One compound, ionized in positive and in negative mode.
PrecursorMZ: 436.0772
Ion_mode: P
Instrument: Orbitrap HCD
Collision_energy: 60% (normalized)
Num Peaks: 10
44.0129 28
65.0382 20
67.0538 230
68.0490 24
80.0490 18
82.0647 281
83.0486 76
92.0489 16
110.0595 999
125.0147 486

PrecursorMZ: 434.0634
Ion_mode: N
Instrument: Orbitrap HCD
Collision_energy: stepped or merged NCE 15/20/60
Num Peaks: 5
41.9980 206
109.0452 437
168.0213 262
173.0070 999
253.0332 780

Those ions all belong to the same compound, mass 435.0699 from 436.0772 as [M+H]+, 435.0707 from 434.0634 as [M-H]-.
Formula	C21H19ClFNO4S
Fragments	from the [M-H]- precursor, 168.0213 C8H7ClNO-, 109.0452 C7H6F-, 41.9980 CNO-
Smiles	Cc1cc(S(=O)(=O)C(CNC(=O)Cc2ccc(Cl)cc2)c2ccco2)ccc1F
